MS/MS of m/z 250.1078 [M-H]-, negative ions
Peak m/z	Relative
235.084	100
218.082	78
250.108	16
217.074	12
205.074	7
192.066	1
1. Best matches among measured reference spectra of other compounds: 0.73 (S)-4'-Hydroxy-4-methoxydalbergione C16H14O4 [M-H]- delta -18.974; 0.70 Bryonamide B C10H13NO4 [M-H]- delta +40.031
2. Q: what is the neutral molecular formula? C13H17NO4
3. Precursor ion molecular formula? C13H16NO4-
4. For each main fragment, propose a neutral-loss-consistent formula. 235.084 C12H13NO4-; 218.082 C12H12NO3-; 217.074 C12H11NO3-; 205.074 C11H11NO3-
5. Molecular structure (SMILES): C=CCc1cc(OC)c(O)c(C(=O)NCCO)c1
6. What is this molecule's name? Alibendol
7. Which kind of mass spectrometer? Orbitrap ID-X
8. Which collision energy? 30% (normalized)
